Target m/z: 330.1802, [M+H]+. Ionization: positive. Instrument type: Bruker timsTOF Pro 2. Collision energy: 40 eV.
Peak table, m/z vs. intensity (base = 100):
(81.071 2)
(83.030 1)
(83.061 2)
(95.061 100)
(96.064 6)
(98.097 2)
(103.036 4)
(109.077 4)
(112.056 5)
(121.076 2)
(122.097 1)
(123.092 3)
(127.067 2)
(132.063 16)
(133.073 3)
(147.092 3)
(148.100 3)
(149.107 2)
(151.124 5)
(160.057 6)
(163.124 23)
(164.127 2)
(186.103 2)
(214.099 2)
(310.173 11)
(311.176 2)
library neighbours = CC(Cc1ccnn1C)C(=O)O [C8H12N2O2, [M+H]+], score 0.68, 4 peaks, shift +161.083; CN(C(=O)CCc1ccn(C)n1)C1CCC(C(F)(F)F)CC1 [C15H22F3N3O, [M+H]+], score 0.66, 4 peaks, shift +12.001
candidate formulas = C18H23N3O3 (-3.1 ppm), C16H22F3N3O (+4.3 ppm), C13H29ClFN3OS (+7.7 ppm); 33 CHNOPSFCl formulas within 10 ppm
formula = C16H22F3N3O
fragments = 310.173 C16H22F2N3O+; 160.057 C7H8F2NO+; 132.063 C6H8F2N+; 103.036 C5H5F2+
smiles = n1cc(C2CN(C(=O)CC3(C(F)(F)F)CC3)CC2(C)C)cn1C
